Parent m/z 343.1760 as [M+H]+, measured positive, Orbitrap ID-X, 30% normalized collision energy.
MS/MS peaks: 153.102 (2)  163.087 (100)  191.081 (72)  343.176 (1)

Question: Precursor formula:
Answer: C18H23N4O3+
Question: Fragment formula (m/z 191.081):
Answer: C10H11N2O2+
Question: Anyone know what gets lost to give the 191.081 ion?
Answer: C8H12N2O
Question: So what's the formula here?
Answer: C18H22N4O3
Question: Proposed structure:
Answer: CCOc1cc(CNC(=O)C(C)n2nc(C3CC3)ccc2=O)ccn1
